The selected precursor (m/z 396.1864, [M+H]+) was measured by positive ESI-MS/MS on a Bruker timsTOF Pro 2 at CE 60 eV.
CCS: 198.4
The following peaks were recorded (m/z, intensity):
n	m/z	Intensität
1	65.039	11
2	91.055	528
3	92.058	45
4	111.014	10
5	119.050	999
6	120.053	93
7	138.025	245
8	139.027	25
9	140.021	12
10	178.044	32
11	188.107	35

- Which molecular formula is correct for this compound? C21H25N5OS
- Predicted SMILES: Cc1ccccc1C(=O)NC1CCN(Cc2nc(-c3cnn(C)c3)cs2)CC1
